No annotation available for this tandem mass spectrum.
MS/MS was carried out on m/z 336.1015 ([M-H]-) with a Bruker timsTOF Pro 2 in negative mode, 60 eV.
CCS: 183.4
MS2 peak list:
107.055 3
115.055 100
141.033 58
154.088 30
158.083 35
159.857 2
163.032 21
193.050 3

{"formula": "C17H20ClNO4", "smiles": "O=C(O)CN(C(=O)C1CC1c1ccccc1Cl)C1CCOCC1", "name": "2-{1-[2-(2-chlorophenyl)cyclopropyl]-N-(oxan-4-yl)formamido}acetic acid"}
